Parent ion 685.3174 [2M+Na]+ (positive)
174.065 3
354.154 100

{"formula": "C16H21N5O3", "fragments": "354.154 C16H21N5NaO3+; 174.065 C7H9N3NaO+", "smiles": "CN(CC1CN(C(=O)c2cc[nH]c2)CCO1)c1nccn(C)c1=O", "instrument": "Bruker timsTOF Pro 2", "collision_energy": "60 eV", "ccs": "247.9"}
